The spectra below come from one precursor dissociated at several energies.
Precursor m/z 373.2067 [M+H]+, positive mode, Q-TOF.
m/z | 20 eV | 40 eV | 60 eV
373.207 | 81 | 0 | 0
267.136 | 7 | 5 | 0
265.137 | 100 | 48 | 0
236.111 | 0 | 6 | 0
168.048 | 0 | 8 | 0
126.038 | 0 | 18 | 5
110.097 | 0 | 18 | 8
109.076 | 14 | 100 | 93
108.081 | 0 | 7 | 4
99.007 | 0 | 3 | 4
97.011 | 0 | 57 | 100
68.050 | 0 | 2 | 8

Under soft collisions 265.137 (C14H21N2OS+) leads; under hard collisions 97.011 (C5H5S+) leads.
1. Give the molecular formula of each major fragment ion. 265.137 C14H21N2OS+, 126.038 C6H8NS+, 110.097 C7H12N+, 109.076 C6H9N2+, 97.011 C5H5S+
2. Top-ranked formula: C20H28N4OS
3. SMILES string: n1[nH]c(C)c(CN2CCC3(CC2)CC3N(Cc2ccsc2)C(C)=O)c1C
4. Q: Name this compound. N-{6-[(3,5-dimethyl-1H-pyrazol-4-yl)methyl]-6-azaspiro[2.5]octan-1-yl}-N-[(thiophen-3-yl)methyl]acetamide
